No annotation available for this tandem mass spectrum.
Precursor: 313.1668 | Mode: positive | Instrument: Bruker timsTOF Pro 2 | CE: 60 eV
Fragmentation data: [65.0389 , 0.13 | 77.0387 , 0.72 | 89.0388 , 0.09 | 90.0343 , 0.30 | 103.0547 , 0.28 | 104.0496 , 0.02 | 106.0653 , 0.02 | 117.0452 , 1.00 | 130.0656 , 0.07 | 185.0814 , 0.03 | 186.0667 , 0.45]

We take [M+H]+, so the intact neutral weighs 313.1668 - 1.0073 = 312.1595 Da.
A 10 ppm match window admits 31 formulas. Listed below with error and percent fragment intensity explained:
C10H20N10S +0.7 ppm, 85%
C14H21FN4O3 -0.8 ppm, 85%
C17H20N4O2 +2.9 ppm, 99%
C12H21ClN8 +5.6 ppm, 99%
C12H18F2N8 -8.7 ppm, 85%
The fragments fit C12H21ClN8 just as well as C17H20N4O2, but the true formula is C17H20N4O2 (+2.9 ppm, RDBE 10).
Working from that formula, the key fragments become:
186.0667 C10H8N3O+, loss of C7H13NO
90.0343 C6H4N+, loss of C11H17N3O2
77.0387 C6H5+, loss of C11H16N4O2; phenyl
65.0389 C5H5+, loss of C12H16N4O2
Which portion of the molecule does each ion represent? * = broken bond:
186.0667 *C(=O)c1nn(-c2ccccc2)nc1C
77.0387 *c1ccccc1
65.0389 *C1CCCC1*
Conclusion: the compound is Cc1nn(-c2ccccc2)nc1C(=O)N1CCOC2CCCC21, formula C17H20N4O2.
